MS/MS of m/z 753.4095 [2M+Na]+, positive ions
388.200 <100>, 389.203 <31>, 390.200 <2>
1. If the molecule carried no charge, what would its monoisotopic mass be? 365.2103
2. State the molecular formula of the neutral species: C22H27N3O2
3. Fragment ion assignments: 388.200 C22H27N3NaO2+
4. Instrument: Bruker timsTOF Pro 2
5. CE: 20/40/60 eV combined
6. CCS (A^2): 270.3
